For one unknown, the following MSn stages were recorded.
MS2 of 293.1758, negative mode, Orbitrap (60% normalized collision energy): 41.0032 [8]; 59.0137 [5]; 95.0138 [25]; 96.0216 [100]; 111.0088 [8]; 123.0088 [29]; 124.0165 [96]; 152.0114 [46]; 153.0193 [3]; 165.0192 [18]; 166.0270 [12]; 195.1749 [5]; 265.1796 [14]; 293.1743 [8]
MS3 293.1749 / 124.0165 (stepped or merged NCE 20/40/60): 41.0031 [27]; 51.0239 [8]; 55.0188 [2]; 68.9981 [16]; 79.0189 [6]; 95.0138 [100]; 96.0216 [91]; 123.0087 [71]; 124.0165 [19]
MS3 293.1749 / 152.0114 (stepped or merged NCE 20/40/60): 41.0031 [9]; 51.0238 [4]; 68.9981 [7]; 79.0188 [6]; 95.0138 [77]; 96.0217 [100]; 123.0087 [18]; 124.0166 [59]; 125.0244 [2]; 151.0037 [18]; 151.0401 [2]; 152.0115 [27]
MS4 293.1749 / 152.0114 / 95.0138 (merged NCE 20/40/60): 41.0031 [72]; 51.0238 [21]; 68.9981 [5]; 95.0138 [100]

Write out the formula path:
C17H25O4-, minus C11H21O gives C6H4O3-
C17H25O4-, minus C10H21 gives C7H4O4-, minus C2HO2 gives C5H3O2-
- Which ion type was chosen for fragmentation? [M-H]-
- From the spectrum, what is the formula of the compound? C17H26O4
- Annotated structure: CCCCCCCCCCCC1=C(O)C(=O)C=C(O)C1=O
- What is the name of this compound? Embelin
- Usual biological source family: Primulaceae
